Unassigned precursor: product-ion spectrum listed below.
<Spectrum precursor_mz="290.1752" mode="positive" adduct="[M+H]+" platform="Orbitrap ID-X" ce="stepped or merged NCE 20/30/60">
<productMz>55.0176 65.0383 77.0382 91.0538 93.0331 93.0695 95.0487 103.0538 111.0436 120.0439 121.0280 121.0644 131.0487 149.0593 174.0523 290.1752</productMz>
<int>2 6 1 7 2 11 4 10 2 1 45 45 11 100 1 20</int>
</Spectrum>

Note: [M+H]+ assumed; M = 290.1752 - 1.0073 = 289.1679 Da.
There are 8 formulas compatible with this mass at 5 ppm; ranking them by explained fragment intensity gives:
C17H23NO3 +0.4 ppm, 100%
C10H23N7OS -1.9 ppm, 32%
C11H24N5O2P +4.0 ppm, 32%
m/z 149.0593 is explained by C17H23NO3 as C9H9O2+; no subformula of C10H23N7OS matches it.
With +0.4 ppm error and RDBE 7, C17H23NO3 fits the fragments better than the alternatives.
Fragment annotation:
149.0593 C9H9O2+, loss of C8H15NO
131.0487 C9H7O+, loss of C8H17NO2
121.0644 C8H9O+, loss of C9H15NO2
121.0280 C7H5O2+, loss of C10H19NO
93.0695 C7H9+, loss of C10H15NO3
Substructure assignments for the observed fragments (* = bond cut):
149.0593 *C(=O)c1ccccc1OCC
121.0644 *c1ccccc1OCC
121.0280 *Oc1ccccc1C(*)=O
The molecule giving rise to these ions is CCOc1ccccc1C(=O)N1CCOC2CCCCC21 (C17H23NO3).
